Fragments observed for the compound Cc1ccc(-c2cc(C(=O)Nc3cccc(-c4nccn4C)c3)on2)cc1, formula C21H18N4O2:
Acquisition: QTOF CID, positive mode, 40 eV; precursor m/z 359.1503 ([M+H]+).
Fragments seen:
Major: 158.061 / 200.082. Moderate: 130.066 / 174.103 / 184.088. Minor: 91.055 / 157.076 / 160.076 / 186.103 / 331.156.
CCS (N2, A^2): 199.9
